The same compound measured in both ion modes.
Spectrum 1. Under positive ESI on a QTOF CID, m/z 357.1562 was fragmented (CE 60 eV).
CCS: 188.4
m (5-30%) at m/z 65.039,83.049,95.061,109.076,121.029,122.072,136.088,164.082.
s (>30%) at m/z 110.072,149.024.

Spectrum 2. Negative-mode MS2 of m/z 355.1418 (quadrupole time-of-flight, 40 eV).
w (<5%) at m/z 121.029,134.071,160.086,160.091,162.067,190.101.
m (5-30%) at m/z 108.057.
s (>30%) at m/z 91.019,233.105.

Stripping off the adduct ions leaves 356.1489 from 357.1562 as [M+H]+, 356.1491 from 355.1418 as [M-H]-.
Which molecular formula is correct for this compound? C18H20N4O4
Write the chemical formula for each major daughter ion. from the [M-H]- precursor, 233.105 C11H13N4O2-; 121.029 C7H5O2-; 108.057 C5H6N3-; 91.019 C6H3O-
What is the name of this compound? N-[(3S,4S)-3-[(2-methylpyrimidin-4-yl)amino]oxan-4-yl]-1,3-dioxaindane-4-carboxamide
Translate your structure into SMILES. Cc1nccc(NC2COCCC2NC(=O)c2cccc3c2OCO3)n1
